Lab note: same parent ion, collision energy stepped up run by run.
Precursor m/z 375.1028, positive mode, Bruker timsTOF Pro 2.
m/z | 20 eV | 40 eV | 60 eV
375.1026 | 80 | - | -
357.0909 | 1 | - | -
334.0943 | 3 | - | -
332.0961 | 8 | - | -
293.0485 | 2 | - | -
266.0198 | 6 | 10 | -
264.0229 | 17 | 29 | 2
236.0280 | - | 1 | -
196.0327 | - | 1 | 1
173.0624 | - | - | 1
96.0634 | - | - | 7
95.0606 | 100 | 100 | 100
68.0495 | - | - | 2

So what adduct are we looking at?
[M+H]+
Interpreted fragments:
264.0229 C13H8ClFNO2+, 95.0606 C5H7N2+
Give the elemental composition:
C18H16ClFN4O2
Structure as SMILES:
Cn1ccc(CNC(=O)c2cn(C3CC3)c3cc(Cl)c(F)cc3c2=O)n1
